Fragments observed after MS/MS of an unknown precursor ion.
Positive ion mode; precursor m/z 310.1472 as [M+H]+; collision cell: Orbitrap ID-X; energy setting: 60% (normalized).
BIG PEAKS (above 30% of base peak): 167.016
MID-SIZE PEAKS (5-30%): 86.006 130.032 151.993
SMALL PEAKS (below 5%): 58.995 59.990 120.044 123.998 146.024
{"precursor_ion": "C16H24NO3S+", "formula": "C16H23NO3S", "smiles": "CCCCOc1ccc(C(=S)N2CCOCC2)cc1OC", "name": "4-(4-butoxy-3-methoxybenzothioyl)morpholine"}
